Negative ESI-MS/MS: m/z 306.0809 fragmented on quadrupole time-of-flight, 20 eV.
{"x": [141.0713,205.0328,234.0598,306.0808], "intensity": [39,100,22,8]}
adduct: [M-H]-
candidate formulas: C9H16F3NO7 (+0.9 ppm), C15H17NO4S (+1.1 ppm), C7H16ClF2N5O4 (+7.5 ppm), C11H19ClN3O3P (+9.5 ppm); 48 CHNOPSFCl formulas within 10 ppm
formula: C15H17NO4S
rdbe: 8
smiles: Cc1ccc2ccccc2c1S(=O)(=O)N(C)C(C)C(=O)O
